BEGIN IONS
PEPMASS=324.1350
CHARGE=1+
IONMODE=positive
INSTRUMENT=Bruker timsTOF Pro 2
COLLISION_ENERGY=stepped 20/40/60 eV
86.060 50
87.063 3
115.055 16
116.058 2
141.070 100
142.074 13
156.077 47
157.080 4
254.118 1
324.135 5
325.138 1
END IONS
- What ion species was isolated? [M+H]+
- Exact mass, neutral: 323.1270
- Composition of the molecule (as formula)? C18H17N3O3
- Proposed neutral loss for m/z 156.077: C12H8O
- Structure, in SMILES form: O=C(Cc1ccc2ccccc2c1)N1CCOCC1c1ncon1
